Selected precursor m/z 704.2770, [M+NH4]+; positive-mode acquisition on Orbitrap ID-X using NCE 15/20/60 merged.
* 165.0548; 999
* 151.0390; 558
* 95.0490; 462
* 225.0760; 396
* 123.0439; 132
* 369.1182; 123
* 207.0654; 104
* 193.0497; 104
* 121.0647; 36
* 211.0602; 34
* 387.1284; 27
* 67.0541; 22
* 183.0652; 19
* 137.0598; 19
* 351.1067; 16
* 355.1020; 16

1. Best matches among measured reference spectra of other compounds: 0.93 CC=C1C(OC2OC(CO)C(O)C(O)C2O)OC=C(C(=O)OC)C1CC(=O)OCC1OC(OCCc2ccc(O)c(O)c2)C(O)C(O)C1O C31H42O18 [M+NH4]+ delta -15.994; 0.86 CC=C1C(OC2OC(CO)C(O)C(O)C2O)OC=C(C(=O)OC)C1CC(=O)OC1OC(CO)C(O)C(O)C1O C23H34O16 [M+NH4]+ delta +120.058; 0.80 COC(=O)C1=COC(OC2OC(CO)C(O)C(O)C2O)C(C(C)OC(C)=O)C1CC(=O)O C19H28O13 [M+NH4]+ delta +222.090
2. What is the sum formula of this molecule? C31H42O17
3. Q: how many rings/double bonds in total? 11
4. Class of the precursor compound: Saccharolipids
5. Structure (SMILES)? CC=C1C(OC2OC(CO)C(O)C(O)C2O)OC=C(C(=O)OC)C1CC(=O)OCC1OC(OCCc2ccc(O)cc2)C(O)C(O)C1O
6. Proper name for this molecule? Nuezhenide
7. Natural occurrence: Ligustrum lucidum, Ligustrum japonicum, Syringa vulgaris, among others
